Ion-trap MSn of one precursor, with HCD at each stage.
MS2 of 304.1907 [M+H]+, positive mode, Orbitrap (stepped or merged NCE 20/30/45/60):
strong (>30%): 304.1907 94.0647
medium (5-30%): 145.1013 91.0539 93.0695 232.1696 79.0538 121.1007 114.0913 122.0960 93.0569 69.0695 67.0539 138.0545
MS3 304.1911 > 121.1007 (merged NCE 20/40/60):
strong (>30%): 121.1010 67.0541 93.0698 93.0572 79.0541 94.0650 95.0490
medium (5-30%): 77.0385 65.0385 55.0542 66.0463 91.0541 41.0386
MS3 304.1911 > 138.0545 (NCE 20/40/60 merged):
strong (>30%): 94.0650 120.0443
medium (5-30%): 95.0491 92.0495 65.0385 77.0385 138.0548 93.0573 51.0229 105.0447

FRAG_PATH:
C18H26NO3+ -(C9H13NO3)-> C9H13+
C18H26NO3+ -(C11H18O)-> C7H8NO2+
Q: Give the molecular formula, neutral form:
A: C18H25NO3
Q: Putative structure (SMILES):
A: CCOC(=O)c1ccc(NC(=O)CCC2CCCCC2)cc1
